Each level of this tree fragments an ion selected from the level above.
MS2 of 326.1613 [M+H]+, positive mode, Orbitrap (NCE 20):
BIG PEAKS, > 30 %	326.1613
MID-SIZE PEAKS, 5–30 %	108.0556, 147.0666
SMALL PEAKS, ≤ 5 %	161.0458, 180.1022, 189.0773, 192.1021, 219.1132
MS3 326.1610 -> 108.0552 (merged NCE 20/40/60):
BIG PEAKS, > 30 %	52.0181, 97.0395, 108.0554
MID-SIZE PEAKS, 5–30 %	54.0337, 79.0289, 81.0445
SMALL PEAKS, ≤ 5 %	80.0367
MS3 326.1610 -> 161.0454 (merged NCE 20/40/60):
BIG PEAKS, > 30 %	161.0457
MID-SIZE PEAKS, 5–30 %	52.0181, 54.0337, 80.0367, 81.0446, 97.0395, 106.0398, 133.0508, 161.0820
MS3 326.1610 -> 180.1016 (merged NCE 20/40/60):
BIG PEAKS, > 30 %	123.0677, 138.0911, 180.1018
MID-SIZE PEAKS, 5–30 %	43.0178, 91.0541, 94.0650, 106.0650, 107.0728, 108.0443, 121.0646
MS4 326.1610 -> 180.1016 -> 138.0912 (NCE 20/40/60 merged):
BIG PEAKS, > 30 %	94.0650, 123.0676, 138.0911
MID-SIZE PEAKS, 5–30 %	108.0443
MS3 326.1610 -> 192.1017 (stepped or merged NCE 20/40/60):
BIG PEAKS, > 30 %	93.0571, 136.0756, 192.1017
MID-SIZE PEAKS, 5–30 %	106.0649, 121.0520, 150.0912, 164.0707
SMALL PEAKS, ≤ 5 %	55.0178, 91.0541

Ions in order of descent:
C17H20N5O2+ -(C7H6N4)-> C10H14NO2+ -(C2H2O)-> C8H12NO+
C17H20N5O2+ -(C6H6N4)-> C11H14NO2+
1. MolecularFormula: C17H19N5O2
2. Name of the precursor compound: 3-({IMIDAZO[1,2-A]PYRAZIN-3-YL}AMINO)-N-(4-METHOXY-2-METHYLPHENYL)PROPANAMIDE
3. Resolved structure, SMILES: COc1ccc(NC(=O)CCNc2cnc3cnccn23)c(C)c1
